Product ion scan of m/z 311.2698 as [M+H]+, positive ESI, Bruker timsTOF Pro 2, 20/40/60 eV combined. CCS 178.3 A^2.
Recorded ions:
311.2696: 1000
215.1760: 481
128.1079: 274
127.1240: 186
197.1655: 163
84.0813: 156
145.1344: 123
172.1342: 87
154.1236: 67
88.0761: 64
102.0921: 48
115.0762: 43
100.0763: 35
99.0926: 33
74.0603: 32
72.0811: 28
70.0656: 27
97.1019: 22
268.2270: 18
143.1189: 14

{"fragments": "215.1760 C11H23N2O2+, 128.1079 C7H14NO+, 127.1240 C7H15N2+", "formula": "C18H34N2O2", "rdbe": "3", "groups": "amide, tertiary amine", "smiles": "CC(C)C(=O)N1CCCN(CCOC2CCCCCC2)CC1"}
